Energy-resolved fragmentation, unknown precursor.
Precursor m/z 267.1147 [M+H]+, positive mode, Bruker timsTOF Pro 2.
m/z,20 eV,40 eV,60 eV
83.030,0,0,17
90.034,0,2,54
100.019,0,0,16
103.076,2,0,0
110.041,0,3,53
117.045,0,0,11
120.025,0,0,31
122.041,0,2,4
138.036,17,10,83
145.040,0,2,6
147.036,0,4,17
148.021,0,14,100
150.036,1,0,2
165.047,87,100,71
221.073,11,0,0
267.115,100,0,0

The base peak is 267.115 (C13H16FN2O3+) when the collision energy is low and 148.021 (C8H3FNO+) when it is high.
1. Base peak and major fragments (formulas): 221.073 C11H10FN2O2+, 165.047 C8H6FN2O+, 148.021 C8H3FNO+, 147.036 C8H4FN2+
2. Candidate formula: C13H15FN2O3
3. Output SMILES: CCOCC(O)Cn1cnc2cccc(F)c2c1=O
